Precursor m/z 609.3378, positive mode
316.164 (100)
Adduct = [2M+Na]+
Formula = C15H23N3O3
Precursor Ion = C30H46N6NaO6+
Fragments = 316.164 C15H23N3NaO3+
Instrument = Bruker timsTOF Pro 2
Collision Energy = 20 eV
Ccs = 239.1
